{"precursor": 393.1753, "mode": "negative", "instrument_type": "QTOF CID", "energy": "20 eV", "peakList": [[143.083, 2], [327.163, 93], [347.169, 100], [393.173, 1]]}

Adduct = [M+HCOO]-
Candidate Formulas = C17H29FO4S (+0.1 ppm), C15H23F3N4O2 (-0.6 ppm), C14H28ClF3N2O2 (-5.9 ppm), C17H30ClFN2S (-9.0 ppm); 42 CHNOPSFCl formulas within 10 ppm
Formula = C15H23F3N4O2
Fragments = 347.169 C15H22F3N4O2-, 327.163 C15H21F2N4O2-
Smiles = Cc1nn(CC(F)(F)F)c(C)c1C(C)NC(=O)N1CCCC1CO
Name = N-{1-[3,5-dimethyl-1-(2,2,2-trifluoroethyl)-1H-pyrazol-4-yl]ethyl}-2-(hydroxymethyl)pyrrolidine-1-carboxamide
